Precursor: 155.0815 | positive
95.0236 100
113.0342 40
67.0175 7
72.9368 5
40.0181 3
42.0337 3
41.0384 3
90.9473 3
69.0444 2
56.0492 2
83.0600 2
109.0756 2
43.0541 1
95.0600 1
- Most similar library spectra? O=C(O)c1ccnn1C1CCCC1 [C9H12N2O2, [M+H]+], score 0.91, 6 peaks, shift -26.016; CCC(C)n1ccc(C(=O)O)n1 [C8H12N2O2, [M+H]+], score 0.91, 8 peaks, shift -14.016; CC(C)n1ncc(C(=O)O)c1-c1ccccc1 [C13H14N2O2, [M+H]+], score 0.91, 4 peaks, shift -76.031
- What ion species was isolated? [M+H]+
- Possible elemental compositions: C7H10N2O2 (0.0 ppm)
- Deduce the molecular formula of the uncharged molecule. C7H10N2O2
- Assigned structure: CC(C)n1nccc1C(=O)O
- MS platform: Orbitrap ID-X
- Energy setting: 60% (normalized)
